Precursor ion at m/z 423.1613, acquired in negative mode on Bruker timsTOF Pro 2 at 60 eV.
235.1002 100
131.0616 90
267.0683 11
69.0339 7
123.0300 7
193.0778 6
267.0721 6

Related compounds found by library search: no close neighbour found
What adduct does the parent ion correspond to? [M-H]-
What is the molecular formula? C21H24N6O2S
Interpreted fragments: 267.0721 C14H11N4S-, 235.1002 C14H11N4-, 69.0339 C4H5O-
Putative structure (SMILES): n1ccc(-c2nnc(SCC(=O)NC(C)C(=O)N(C)C)n2-c2ccccc2C)cc1
